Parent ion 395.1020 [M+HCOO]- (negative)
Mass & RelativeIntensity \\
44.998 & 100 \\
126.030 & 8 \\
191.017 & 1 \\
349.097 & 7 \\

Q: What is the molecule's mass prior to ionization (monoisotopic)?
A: 350.1049
Q: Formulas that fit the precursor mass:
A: C14H21F2N2O2PS (+2.4 ppm), C15H18N4O4S (-3.1 ppm), C10H21F2N2O7P (-4.7 ppm); 49 CHNOPSFCl formulas within 5 ppm
Q: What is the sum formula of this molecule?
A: C15H18N4O4S
Q: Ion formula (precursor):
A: C16H19N4O6S-
Q: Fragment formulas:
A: 349.097 C15H17N4O4S-; 44.998 CHO2-
Q: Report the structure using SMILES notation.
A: CCOC(=O)c1cc(S(=O)(=O)N2CCn3cnnc3C2)ccc1C
Q: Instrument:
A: Orbitrap ID-X
Q: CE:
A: merged NCE 15/20/60
